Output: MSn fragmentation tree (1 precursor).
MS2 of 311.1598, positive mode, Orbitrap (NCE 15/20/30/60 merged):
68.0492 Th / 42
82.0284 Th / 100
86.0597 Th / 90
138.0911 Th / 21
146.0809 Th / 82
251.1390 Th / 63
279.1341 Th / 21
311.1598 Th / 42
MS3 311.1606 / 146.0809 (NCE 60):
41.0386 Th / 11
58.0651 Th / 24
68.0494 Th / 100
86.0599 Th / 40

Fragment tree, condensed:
C15H23N2O5+, minus C9H11NO2 gives C6H12NO3+
adduct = [M+H]+
formula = C15H22N2O5
smiles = o1nc(C)cc1C(C(=O)N1CC(O)CC1C(=O)OC)C(C)C
